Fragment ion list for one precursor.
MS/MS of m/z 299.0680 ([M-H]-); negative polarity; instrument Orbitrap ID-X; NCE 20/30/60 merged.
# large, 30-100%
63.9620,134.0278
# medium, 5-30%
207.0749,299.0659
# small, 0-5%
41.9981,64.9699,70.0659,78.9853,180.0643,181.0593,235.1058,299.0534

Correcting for [M-H]-, the parent compound comes out at 299.0680 + 1.0073 = 300.0753 Da.
Got 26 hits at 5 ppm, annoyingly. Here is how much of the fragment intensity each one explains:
C10H15F3N2O3S -0.9 ppm, 100%
C14H18FO2PS +1.2 ppm, 37%
C8H9F5N6O -1.7 ppm, 64%
C11H8F4N6 +2.1 ppm, 58%
C13H14F2N2O2S +2.9 ppm, 96%
m/z 180.0643 unexplained by C13H14F2N2O2S; explained by C10H15F3N2O3S as C7H9F3NO-.
C10H15F3N2O3S is favoured by the fragmentation data (-0.9 ppm; RDBE 3).
Annotated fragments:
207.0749 C8H10F3N2O-, loss of C2H4O2S
134.0278 C4H8NO2S-, loss of C6H6F3NO
64.9699 HO2S-, loss of C10H13F3N2O
63.9620 O2S-, loss of C10H14F3N2O
41.9981 CNO-, loss of C9H14F3NO2S; cyanate
Pieces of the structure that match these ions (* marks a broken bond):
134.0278 *N1CCS(=O)(=O)CC1
Correct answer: O=C(NCC1(C(F)(F)F)CC1)N1CCS(=O)(=O)CC1 with formula C10H15F3N2O3S
